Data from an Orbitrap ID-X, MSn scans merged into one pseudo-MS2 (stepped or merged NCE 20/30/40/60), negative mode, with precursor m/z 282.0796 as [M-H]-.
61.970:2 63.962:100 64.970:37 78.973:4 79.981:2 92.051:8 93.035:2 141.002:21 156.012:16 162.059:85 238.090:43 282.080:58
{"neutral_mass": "283.0878", "candidate_formulas": "C14H10FN5O (-0.2 ppm), C16H14ClN3 (-2.6 ppm), C13H17NO4S (-3.4 ppm), C9H10F5N5 (+4.4 ppm), C13H14FNO5 (+4.5 ppm); 13 CHNOPSFCl formulas within 5 ppm", "formula": "C13H17NO4S", "fragments": "238.090 C12H16NO2S-, 162.059 C6H12NO2S-, 141.002 C6H5O2S-, 64.970 HO2S-, 63.962 O2S-", "smiles": "S(=O)(=O)(c1cccc(C(=O)O)c1)N1CCCCCC1"}
